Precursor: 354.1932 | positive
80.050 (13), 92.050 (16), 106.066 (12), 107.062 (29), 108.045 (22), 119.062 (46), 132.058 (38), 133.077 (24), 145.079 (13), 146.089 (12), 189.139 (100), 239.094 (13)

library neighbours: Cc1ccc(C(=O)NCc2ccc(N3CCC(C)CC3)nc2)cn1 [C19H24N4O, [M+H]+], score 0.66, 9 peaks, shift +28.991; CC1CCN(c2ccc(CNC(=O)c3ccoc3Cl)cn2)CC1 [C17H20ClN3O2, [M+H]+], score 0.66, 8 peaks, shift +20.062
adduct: [M+H]+
candidate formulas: C14H26F3N5S (-0.5 ppm), C19H23N5O2 (+2.1 ppm), C17H28N3O3P (-2.6 ppm), C15H29ClFN3O3 (-6.3 ppm); 34 CHNOPSFCl formulas within 10 ppm
formula: C19H23N5O2
precursor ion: C19H24N5O2+
fragments: 189.139 C12H17N2+; 133.077 C8H9N2+; 132.058 C7H6N3+; 119.062 C7H7N2+; 107.062 C6H7N2+
groups: amide; pyridine; piperidine
smiles: CC1CCN(c2ccc(CNC(=O)c3ccc(C(N)=O)nc3)cn2)CC1
instrument: Bruker timsTOF Pro 2
collision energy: 60 eV
ccs: 197.8
